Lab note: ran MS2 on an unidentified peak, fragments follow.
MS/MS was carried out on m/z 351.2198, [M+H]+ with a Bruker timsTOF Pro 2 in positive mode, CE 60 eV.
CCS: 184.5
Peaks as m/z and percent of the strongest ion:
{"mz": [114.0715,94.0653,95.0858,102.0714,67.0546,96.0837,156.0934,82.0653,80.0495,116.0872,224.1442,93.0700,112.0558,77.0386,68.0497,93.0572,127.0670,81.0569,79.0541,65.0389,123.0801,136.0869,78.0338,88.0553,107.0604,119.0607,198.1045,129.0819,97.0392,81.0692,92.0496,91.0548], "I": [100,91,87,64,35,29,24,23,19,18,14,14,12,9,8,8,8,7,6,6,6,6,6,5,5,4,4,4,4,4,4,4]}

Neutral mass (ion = [M+H]+): 351.2198 - 1.0073 = 350.2125 Da.
Elemental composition C18H27FN4O2 (+2.1 ppm, RDBE 7), picked from 30 formulas within 10 ppm.
Proposed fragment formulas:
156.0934 C7H11FN3+, loss of C11H17NO2
116.0872 C6H11FN+, loss of C12H17N3O2
114.0715 C6H9FN+, loss of C12H19N3O2
102.0714 C5H9FN+, loss of C13H19N3O2
95.0858 C7H11+, loss of C11H17FN4O2
94.0653 C6H8N+, loss of C12H20FN3O2
82.0653 C5H8N+, loss of C13H20FN3O2
80.0495 C5H6N+, loss of C13H22FN3O2
67.0546 C5H7+, loss of C13H21FN4O2
Bond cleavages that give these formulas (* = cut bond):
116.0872 *CC1CC(F)CN1C*
114.0715 *CC1CC(F)CN1C*
95.0858 *CC1=CCCCC1
Hence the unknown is Cc1nc(CN2CC(F)CC2CN(C)C(=O)CC2=CCCCC2)no1, corresponding to C18H27FN4O2.
